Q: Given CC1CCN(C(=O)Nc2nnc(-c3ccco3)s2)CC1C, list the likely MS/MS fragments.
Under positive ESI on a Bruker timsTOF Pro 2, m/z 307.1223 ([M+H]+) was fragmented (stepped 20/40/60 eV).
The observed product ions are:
M/Z | 97.102 | 98.006 | 98.098 | 114.129 | 140.108 | 166.008 | 194.003 | 307.123
RA | 7 | 4 | 11 | 23 | 31 | 11 | 100 | 82
ion | C7H13+ | - | C6H12N+ | C7H16N+ | C8H14NO+ | C6H4N3OS+ | C7H4N3O2S+ | C14H19N4O2S+
Collision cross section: 172.2
